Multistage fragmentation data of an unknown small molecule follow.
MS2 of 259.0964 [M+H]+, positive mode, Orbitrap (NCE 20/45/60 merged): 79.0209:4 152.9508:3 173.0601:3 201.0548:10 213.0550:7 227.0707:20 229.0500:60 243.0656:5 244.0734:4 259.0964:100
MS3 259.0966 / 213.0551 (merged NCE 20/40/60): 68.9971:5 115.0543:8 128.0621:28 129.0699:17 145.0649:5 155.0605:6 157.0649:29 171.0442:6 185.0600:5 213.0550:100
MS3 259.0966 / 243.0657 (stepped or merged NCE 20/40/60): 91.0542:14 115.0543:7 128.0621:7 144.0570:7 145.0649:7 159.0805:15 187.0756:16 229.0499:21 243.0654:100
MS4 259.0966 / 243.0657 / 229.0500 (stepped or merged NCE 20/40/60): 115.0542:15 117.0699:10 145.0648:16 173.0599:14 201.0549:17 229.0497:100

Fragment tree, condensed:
C15H15O4+, minus C2H6O gives C13H9O3+
C15H15O4+, minus CH4 gives C14H11O4+, minus CH2 gives C13H9O4+
Formula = C15H14O4
Smiles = c1cc2c(OC)c3c(cc2oc1=O)OC(C)(C)C=C3
Name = Xanthoxyletin
Reported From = Clausena excavata, Citrus maxima, Pleiospermium alatum and 12 more
